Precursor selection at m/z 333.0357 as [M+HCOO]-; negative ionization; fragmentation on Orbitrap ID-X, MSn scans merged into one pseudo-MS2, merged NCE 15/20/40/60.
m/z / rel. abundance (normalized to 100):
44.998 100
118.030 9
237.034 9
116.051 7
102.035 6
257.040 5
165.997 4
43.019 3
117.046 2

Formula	C11H10F2N2O3S
Groups	nitrile, sulfonamide, benzene ring
Smiles	N#Cc1ccc(S(=O)(=O)N2CC(OC(F)F)C2)cc1
